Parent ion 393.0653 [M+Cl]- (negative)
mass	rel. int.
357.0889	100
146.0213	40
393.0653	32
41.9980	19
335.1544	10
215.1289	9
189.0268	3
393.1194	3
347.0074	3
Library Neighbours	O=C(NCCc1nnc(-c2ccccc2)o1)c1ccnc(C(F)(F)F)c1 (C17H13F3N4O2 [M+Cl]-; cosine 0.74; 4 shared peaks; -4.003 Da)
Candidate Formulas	C16H17F3N2O2S (-1.1 ppm), C13H24ClFN2O2S2 (+2.0 ppm), C14H24Cl2O6 (+2.5 ppm), C11H21ClFN4O4P (-3.9 ppm); 62 CHNOPSFCl formulas within 5 ppm
Formula	C16H17F3N2O2S
Neutral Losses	ClH (hydrogen chloride) to 357.0889
Groups	amide, alcohol, pyridine, thiophene, trifluoromethyl
Smiles	O=C(NCCC(CCO)c1cccs1)c1ccc(C(F)(F)F)nc1
Instrument	Orbitrap ID-X
Collision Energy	merged NCE 15/20/30/60
